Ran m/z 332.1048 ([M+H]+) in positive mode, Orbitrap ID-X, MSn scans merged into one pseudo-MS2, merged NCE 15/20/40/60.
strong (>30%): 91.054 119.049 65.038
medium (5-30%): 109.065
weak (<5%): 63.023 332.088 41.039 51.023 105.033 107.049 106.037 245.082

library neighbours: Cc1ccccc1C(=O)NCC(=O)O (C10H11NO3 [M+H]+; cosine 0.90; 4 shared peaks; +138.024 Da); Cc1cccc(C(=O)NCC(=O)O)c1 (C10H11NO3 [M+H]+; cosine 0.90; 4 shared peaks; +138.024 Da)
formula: C18H18ClNO3
precursor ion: C18H19ClNO3+
diagnostic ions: 105.033 = benzoyl, 91.054 = benzyl/tropylium
smiles: Cc1ccccc1C(=O)OCC(=O)NCCc1ccc(Cl)cc1
